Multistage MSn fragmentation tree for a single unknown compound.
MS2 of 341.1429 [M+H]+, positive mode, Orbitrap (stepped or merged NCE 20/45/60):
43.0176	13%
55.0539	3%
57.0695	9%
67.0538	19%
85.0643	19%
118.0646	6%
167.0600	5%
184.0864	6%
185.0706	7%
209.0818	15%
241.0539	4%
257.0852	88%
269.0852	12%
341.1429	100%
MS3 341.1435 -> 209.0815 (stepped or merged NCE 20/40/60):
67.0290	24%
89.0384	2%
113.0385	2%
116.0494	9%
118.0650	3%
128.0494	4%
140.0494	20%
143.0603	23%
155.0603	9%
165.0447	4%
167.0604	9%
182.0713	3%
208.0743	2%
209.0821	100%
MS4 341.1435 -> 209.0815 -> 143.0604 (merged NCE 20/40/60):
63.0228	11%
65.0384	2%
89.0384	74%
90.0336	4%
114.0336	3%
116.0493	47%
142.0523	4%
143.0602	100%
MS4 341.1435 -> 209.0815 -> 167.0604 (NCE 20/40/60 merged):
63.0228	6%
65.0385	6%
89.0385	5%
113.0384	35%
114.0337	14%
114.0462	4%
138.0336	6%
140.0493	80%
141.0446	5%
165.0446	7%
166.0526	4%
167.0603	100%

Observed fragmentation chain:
C18H21N4OS+ -(C6H12OS)-> C12H9N4+ -(CH2N2)-> C11H7N2+
FORMULA	C18H20N4OS
SMILES	CSc1nc(NCC2CCCO2)c(C#N)c(-c2ccc(C)cc2)n1
